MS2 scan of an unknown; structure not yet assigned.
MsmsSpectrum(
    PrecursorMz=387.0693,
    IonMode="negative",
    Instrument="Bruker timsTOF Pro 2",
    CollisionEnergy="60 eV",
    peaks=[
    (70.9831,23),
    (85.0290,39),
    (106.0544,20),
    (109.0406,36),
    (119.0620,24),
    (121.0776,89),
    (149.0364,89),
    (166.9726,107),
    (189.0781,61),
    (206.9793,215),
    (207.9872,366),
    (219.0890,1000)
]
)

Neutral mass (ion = [M-H]-): 387.0693 + 1.0073 = 388.0766 Da.
201 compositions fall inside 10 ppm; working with C18H17ClN4O2S (+1.3 ppm; RDBE 12).
What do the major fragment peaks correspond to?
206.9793 C9H4ClN2S-, loss of C9H12N2O2
149.0364 C7H5N2O2-, loss of C11H11ClN2S
121.0776 C7H9N2-, loss of C11H7ClN2O2S
109.0406 C5H5N2O-, loss of C13H11ClN2OS
85.0290 C4H5O2-, loss of C14H11ClN4S
Conclusion: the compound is Cn1nccc1C1OCCC1C(=O)Nc1nc(-c2ccc(Cl)cc2)cs1, formula C18H17ClN4O2S.
